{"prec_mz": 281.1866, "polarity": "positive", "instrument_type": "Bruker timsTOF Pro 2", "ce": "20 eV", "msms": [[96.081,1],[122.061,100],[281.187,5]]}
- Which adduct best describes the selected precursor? [M+H]+
- Molecular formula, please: C15H24N2O3
- Formula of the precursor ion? C15H25N2O3+
- Exercise: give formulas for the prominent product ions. 122.061 C7H8NO+
- Double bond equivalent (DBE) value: 5
- Resolved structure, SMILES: C(CCO)(NC(=O)c1ccc(C)n1C)C1CCOCC1
